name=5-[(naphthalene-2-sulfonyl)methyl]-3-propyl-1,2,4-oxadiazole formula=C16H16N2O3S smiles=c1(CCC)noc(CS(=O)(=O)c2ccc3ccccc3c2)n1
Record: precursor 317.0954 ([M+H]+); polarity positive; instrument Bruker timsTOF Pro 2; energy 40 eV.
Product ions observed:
above 30% of base peak: [127.055 [C10H7+]]
5-30%: [175.021 [C10H7OS+],147.027 [C9H7S+],126.079 [C6H10N2O+],85.076 [C4H9N2+],84.068 [C4H8N2+],83.061 [C4H7N2+]]
below 5%: [155.061,125.071 [C6H9N2O+],98.084 [C5H10N2+],97.076 [C5H9N2+],68.050]
